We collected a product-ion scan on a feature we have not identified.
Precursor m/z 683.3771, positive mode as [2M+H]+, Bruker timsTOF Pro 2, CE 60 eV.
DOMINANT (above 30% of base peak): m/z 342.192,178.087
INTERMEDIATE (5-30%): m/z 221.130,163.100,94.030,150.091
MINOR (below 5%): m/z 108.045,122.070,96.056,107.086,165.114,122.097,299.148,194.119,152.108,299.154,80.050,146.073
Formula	C18H23N5O2
Smiles	CC(C)Cc1cc(C(=O)N2CCN(c3ncccn3)CC2)cc(O)n1
Name	6-(2-methylpropyl)-4-[4-(pyrimidin-2-yl)piperazine-1-carbonyl]pyridin-2-ol
